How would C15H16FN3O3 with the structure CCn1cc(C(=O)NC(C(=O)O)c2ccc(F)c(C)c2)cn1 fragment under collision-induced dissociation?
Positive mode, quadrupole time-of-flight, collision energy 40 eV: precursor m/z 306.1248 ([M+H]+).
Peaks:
Peak m/z,Relative
95.024,77
111.061,6
123.056,100
138.071,3
139.056,4
